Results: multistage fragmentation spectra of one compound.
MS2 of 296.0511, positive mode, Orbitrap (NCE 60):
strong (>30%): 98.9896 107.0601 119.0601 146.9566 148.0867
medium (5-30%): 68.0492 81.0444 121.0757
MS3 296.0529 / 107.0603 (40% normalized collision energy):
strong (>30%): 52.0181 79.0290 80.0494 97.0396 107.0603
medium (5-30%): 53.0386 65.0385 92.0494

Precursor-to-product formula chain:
C12H14N3O2S2+, minus C6H7NO2S2 gives C6H7N2+
Note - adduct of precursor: [M+H]+
Which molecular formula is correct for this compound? C12H13N3O2S2
Annotated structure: O=S(=O)(c1cccs1)N1CCC(c2cnccn2)C1
